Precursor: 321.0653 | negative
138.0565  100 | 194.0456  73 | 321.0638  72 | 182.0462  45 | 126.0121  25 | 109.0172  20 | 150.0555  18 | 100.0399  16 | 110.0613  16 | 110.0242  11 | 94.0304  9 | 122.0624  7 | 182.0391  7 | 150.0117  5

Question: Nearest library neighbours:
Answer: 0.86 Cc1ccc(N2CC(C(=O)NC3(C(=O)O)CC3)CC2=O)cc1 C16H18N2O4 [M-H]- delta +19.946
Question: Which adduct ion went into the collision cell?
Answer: [M-H]-
Question: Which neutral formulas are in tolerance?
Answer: C9H18F3N2O3PS (-0.6 ppm), C12H18O8S (+1.0 ppm), C15H15ClN2O4 (+1.7 ppm), C9H17ClF2N2O6 (-5.4 ppm), C16H16ClFN2S (+5.9 ppm); 86 CHNOPSFCl formulas within 10 ppm
Question: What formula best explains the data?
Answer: C15H15ClN2O4
Question: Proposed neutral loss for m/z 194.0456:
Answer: C6H6ClN
Question: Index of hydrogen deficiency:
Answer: 9
Question: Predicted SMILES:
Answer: O=C(NC1(C(=O)O)CC1)C1CC(=O)N(c2ccc(Cl)cc2)C1
Question: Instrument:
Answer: Bruker timsTOF Pro 2
Question: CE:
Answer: stepped 20/40/60 eV
Question: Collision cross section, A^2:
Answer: 185.7
